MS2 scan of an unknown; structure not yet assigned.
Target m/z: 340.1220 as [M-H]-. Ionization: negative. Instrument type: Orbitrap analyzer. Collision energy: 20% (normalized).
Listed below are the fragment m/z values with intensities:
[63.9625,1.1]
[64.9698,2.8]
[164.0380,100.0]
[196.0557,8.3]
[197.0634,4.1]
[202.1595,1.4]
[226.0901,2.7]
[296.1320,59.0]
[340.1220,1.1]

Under [M-H]-, neutral M equals 340.1220 + 1.0073 = 341.1293 Da.
25 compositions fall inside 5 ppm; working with C16H23NO5S (-1.2 ppm; RDBE 6).
Proposed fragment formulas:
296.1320 C15H22NO3S-, loss of carbon dioxide (CO2)
197.0634 C10H13O2S-, loss of C6H9NO3
196.0557 C10H12O2S-, loss of C6H10NO3
164.0380 C5H10NO3S-, loss of C11H12O2
Fragment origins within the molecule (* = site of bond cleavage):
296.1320 *Cc1c(C)cc(C)c(S(=O)(=O)N(C)C2CCOC2)c1C
197.0634 *Cc1c(C)cc(C)c(S(*)(=O)=O)c1C
196.0557 *Cc1c(C)cc(C)c(S(*)(=O)=O)c1C
164.0380 *S(=O)(=O)N(C)C1CCOC1
It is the C16H23NO5S compound drawn as c1(C)cc(C)c(S(=O)(=O)N(C)C2CCOC2)c(C)c1CC(=O)O.
